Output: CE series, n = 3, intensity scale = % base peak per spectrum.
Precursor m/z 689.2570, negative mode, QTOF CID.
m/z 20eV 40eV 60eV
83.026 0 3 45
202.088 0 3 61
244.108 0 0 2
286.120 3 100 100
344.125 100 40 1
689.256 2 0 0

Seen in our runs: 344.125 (C17H18N3O5-) tops the low-energy scan, 286.120 (C15H16N3O3-) tops the high-energy scan.
1. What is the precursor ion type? [2M-H]-
2. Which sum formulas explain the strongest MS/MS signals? 344.125 C17H18N3O5-, 286.120 C15H16N3O3-, 202.088 C12H12NO2-, 83.026 C3H3N2O-
3. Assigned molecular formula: C17H19N3O5
4. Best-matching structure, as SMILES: Cc1nc(C2(NC(=O)c3ccc(OCC(=O)O)cc3)CCCC2)no1
5. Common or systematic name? 2-(4-{[1-(5-methyl-1,2,4-oxadiazol-3-yl)cyclopentyl]carbamoyl}phenoxy)acetic acid
